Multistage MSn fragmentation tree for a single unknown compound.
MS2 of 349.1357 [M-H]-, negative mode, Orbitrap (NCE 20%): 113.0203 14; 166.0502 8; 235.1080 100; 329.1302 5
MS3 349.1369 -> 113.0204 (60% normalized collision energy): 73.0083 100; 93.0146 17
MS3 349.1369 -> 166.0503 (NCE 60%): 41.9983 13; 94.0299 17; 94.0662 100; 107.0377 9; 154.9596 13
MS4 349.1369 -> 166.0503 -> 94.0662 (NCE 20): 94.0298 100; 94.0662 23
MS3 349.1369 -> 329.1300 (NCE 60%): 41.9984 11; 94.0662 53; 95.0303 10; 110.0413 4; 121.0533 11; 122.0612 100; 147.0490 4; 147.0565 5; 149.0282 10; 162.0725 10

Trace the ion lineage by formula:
C18H19F2N2O3- -(C12H16N2O3)-> C6H3F2-
C18H19F2N2O3- -(FH)-> C18H18FN2O3-
Which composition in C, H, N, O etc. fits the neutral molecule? C18H20F2N2O3
Structure, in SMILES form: c1(C(O)C(CC)NC(=O)c2cc(CC)[nH]c(=O)c2)c(F)cccc1F
